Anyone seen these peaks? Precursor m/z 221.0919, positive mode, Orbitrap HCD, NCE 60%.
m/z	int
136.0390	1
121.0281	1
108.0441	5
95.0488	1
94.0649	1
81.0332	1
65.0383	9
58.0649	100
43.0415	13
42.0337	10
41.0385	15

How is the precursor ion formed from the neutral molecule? [M+H]+
Formula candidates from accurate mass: C9H14F2N2S (+0.2 ppm), C11H12N2O3 (-0.8 ppm), C6H13ClN6O (+3.1 ppm)
MolecularFormula: C11H12N2O3
What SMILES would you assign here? O=C(Nc1ccc(C(=O)O)cc1)NC1CC1
